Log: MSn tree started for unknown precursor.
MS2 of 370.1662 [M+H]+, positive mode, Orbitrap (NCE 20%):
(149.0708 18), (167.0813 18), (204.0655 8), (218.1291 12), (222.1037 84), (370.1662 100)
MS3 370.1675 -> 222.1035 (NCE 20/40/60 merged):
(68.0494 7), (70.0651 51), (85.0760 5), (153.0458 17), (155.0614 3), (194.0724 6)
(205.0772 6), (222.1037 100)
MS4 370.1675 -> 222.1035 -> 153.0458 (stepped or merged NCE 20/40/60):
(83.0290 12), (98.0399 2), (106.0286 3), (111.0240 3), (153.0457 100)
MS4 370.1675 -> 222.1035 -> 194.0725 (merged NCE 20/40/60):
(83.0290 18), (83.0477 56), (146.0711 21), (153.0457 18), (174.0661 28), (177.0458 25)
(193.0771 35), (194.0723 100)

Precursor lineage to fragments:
C19H21FN5O2+ -(C8H8N2O)-> C11H13FN3O+ -(C4H7N)-> C7H6FN2O+
C19H21FN5O2+ -(C8H8N2O)-> C11H13FN3O+ -(C2H4)-> C9H9FN3O+
Question: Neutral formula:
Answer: C19H20FN5O2
Question: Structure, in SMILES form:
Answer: c1ccc2oc(NC3CCN(C(=O)c4n[nH]c5c4CCCC5)C3)nc2c1F
